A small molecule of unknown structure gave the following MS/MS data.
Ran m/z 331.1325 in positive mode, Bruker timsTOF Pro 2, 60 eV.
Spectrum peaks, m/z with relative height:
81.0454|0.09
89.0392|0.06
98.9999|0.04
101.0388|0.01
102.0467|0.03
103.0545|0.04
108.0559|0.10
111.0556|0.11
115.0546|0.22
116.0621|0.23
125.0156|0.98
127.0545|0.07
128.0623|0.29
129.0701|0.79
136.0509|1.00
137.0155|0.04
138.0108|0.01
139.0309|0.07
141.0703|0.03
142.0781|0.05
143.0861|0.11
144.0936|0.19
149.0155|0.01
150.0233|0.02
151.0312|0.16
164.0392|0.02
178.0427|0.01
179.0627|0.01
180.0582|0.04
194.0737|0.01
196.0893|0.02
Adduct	[M+H]+
Formula	C17H19ClN4O
Groups	urea; benzene ring; piperidine; aryl chloride
Smiles	Cc1nnccc1NC(=O)N1CCC(c2cccc(Cl)c2)CC1
